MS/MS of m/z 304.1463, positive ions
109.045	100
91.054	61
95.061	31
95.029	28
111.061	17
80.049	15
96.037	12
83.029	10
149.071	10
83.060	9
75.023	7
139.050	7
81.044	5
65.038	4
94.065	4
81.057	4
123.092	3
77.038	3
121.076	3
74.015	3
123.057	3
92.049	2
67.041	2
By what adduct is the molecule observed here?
[M+H]+
MolecularFormula:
C16H18FN3O2
What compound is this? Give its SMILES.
Cn1nc(C2CC2)cc1C(=O)NCc1ccc(CO)c(F)c1
MS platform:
Bruker timsTOF Pro 2
Collision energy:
60 eV
Collision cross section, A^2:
180.9
